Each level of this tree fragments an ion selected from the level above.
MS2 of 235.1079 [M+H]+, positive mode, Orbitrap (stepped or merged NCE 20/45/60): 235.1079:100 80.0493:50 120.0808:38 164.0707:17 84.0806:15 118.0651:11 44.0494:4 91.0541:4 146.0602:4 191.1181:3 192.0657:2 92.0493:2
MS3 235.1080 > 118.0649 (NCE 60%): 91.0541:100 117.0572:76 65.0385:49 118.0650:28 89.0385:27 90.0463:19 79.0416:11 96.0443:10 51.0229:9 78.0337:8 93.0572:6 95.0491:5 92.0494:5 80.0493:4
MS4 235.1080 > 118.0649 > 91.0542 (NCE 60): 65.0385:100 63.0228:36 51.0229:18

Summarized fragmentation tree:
C12H15N2O3+ -(C4H7NO3)-> C8H8N+ -(CHN)-> C7H7+
Determine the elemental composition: C12H14N2O3. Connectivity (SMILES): CCN1C(=O)CC(C(=O)O)C1c1cccnc1.
